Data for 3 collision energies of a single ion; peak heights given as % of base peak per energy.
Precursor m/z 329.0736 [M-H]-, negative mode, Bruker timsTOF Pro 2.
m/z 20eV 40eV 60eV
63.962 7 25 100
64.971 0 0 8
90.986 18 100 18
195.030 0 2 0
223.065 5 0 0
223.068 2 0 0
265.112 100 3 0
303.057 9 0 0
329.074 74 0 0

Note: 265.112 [C14H18ClN2O-] is the top peak at low CE, replaced by 63.962 [O2S-] once the energy is high.
Main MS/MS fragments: 265.112 C14H18ClN2O-, 90.986 C2H3O2S-, 63.962 O2S-
What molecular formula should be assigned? C14H19ClN2O3S
Known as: N-[(4-chlorophenyl)methyl]-2-(1,1-dioxo-1lambda6,4-thiazepan-4-yl)acetamide
Structure, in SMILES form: N(Cc1ccc(Cl)cc1)C(=O)CN1CCCS(=O)(=O)CC1
